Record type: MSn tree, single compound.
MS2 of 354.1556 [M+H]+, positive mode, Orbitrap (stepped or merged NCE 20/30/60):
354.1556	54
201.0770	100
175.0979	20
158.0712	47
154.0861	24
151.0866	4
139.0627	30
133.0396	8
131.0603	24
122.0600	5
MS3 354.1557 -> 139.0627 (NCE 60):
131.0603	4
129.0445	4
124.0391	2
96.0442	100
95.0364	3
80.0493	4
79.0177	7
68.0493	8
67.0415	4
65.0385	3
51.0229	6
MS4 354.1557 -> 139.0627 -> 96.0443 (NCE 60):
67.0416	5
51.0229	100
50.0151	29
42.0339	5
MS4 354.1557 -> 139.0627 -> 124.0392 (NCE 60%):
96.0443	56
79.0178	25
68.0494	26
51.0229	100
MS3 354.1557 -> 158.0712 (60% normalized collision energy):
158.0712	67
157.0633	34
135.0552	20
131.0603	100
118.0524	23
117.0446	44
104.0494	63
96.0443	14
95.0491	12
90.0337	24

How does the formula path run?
C18H20N5O3+ -(C11H11N4O)-> C7H9NO2+ -(C2H3O)-> C5H6NO+
C18H20N5O3+ -(C11H11N4O)-> C7H9NO2+ -(CH3)-> C6H6NO2+
C18H20N5O3+ -(C9H12N2O3)-> C9H8N3+
- Formula: C18H19N5O3
- Connectivity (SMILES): COc1ccc(OC)c(NC(=O)NCc2cccnc2-n2ccnc2)c1
